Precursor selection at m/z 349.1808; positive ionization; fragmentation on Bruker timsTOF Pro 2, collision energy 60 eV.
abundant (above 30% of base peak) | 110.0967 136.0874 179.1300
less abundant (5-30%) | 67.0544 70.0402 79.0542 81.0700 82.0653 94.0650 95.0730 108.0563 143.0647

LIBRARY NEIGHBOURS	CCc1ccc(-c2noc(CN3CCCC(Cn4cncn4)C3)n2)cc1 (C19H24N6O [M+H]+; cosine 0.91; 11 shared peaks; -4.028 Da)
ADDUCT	[M+H]+
NEUTRAL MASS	348.1732
CANDIDATE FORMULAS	C16H24N6OS (+0.8 ppm), C12H27ClF2N4O3 (-1.3 ppm), C15H25F5O3 (+3.3 ppm), C15H29ClN4OS (-4.4 ppm), C12H26F2N2O7 (+7.8 ppm); 49 CHNOPSFCl formulas within 10 ppm
FORMULA	C16H24N6OS
PRECURSOR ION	C16H25N6OS+
FRAGMENTS	179.1300 C9H15N4+; 136.0874 C7H10N3+; 110.0967 C7H12N+
SMILES	CCc1nc(NC(=O)CN2CCCC(Cn3cncn3)C2)sc1C
